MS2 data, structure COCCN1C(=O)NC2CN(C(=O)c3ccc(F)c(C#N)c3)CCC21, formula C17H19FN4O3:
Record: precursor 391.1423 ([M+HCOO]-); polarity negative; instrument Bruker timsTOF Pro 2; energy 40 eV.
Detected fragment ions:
m/z & Int. & Annotation \\
117.066 & 19 & C4H9N2O2- \\
120.025 & 81 & C7H3FN- \\
163.032 & 88 & C8H4FN2O- \\
174.025 & 14 & C9H3FN2O- \\
175.028 & 19 &  \\
176.040 & 21 & C9H5FN2O- \\
177.048 & 22 & C9H6FN2O- \\
187.032 & 14 & C10H4FN2O- \\
227.063 & 100 & C13H8FN2O- \\
270.107 & 46 & C15H13FN3O- \\
302.132 & 57 & C16H17FN3O2- \\
325.133 & 33 &  \\
343.121 & 18 &  \\
343.142 & 25 &  \\
345.136 & 36 & C17H18FN4O3- \\
345.144 & 17 &  \\
CCS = 191.2
